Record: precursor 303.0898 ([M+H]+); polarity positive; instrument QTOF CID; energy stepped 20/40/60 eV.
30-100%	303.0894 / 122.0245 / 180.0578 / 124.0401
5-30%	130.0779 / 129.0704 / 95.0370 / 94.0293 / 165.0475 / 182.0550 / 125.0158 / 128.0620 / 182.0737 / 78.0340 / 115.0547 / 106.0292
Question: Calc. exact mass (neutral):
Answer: 302.0822
Question: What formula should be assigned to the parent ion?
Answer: C16H16ClN2O2+
Question: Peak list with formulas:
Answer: 180.0578 C10H11ClN+; 130.0779 C10H10+; 129.0704 C10H9+; 124.0401 C6H6NO2+; 122.0245 C6H4NO2+
Question: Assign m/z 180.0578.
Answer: C10H11ClN+
Question: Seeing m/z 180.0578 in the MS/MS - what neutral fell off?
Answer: C6H5NO2
Question: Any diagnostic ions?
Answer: 125.0158 = chlorobenzyl
Question: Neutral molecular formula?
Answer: C16H15ClN2O2
Question: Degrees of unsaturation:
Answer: 10
Question: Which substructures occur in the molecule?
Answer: amide, phenol, benzene ring, pyridine, pyrrolidine, aryl chloride
Question: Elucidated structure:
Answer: c1(C2CCCN2C(=O)c2ccc(O)nc2)ccc(Cl)cc1
